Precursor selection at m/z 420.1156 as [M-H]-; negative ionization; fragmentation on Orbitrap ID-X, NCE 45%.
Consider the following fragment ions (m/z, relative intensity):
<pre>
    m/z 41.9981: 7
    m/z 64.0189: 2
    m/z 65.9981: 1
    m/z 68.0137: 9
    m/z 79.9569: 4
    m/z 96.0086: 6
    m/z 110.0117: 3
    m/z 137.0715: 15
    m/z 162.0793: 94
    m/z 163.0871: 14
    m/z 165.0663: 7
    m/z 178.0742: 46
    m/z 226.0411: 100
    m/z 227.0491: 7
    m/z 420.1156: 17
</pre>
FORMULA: C20H24ClN3O3S
SMILES: O=C(c1cc(S(=O)(=O)N2CCCC2Cc2ccccc2Cl)c[nH]1)N1CCCC1
